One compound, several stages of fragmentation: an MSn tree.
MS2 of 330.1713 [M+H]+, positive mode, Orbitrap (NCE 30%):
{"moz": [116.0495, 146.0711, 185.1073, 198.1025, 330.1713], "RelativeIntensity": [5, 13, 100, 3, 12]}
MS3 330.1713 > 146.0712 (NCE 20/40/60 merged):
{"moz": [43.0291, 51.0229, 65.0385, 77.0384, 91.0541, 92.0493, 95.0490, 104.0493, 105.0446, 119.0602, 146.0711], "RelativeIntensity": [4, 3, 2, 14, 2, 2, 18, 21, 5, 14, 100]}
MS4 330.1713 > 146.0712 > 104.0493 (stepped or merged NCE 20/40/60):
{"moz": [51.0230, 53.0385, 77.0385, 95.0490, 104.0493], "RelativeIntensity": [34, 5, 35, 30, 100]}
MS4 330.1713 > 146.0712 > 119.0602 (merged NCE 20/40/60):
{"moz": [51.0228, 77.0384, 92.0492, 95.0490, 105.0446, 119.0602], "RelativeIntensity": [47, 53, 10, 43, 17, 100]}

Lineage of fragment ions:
C20H20N5+ -(C12H12N2)-> C8H8N3+ -(CH2N2)-> C7H6N+
C20H20N5+ -(C12H12N2)-> C8H8N3+ -(CHN)-> C7H7N2+
Formula: C20H19N5
Smiles: N#Cc1ccc(CN2CCCC2c2nc(-c3ccccc3)n[nH]2)cc1
